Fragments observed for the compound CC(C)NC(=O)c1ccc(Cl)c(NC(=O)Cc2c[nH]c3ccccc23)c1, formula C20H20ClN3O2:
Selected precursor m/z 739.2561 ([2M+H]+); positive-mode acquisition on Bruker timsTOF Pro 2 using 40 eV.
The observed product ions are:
MAJOR (over 30%):
370.1308
MODERATE (5 to 30%):
275.0816	130.0640
CCS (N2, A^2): 263.1
